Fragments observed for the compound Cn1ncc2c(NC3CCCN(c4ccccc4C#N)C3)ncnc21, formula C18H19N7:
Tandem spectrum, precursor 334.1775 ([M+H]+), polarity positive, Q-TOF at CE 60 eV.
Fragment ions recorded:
102.0340	357	C7H4N+
129.0452	999	C8H5N2+
131.0618	347	C8H7N2+
157.0776	365	C10H9N2+
167.0737	449	C12H9N+
168.0802	442	C12H10N+
169.0780	396	C11H9N2+
174.0780	657	C8H8N5+
CCS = 174.9
